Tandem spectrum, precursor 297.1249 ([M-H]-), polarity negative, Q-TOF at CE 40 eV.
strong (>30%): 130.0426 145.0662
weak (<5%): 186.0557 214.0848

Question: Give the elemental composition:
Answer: C17H18N2O3
Question: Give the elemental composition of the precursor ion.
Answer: C17H17N2O3-
Question: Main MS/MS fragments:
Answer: 186.0557 C11H8NO2-, 145.0662 C10H9O-, 130.0426 C9H6O-
Question: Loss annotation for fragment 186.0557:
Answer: C6H9NO
Question: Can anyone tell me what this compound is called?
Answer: N-[(2,4-dimethyl-1,3-oxazol-5-yl)methyl]-5-ethyl-1-benzofuran-3-carboxamide
Question: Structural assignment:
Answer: CCc1ccc2occ(C(=O)NCc3oc(C)nc3C)c2c1
